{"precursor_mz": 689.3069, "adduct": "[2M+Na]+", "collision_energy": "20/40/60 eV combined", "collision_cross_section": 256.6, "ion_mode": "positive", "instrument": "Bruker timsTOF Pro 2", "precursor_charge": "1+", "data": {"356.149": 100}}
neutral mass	333.1590
formula	C19H19N5O
fragments	356.149 C19H19N5NaO+
